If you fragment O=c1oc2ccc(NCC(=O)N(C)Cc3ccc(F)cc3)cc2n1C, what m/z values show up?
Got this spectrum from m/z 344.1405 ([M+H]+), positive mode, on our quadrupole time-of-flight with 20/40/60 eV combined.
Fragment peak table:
177.0669 100
109.0459 66 C7H6F+
149.0486 20
344.1418 11 C18H19FN3O3+
140.0879 10 C8H11FN+
235.0957 9 C11H13N3O3+
120.0456 9
285.1048 8
92.0507 4
83.0306 3
Collision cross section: 185.5
